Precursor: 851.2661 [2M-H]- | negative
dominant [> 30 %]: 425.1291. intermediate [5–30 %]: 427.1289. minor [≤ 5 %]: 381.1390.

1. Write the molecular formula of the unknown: C21H22N4O4S
2. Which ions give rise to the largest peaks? 425.1291 C21H21N4O4S-; 381.1390 C20H21N4O2S-
3. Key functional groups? carboxylic acid; aniline nitrogen; sulfonamide; benzene ring
4. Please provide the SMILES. Cc1ccc(C(=O)O)cc1S(=O)(=O)Nc1cccc(-c2nnc3n2CCCCC3)c1
5. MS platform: Bruker timsTOF Pro 2
6. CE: 40 eV
7. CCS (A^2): 268.6
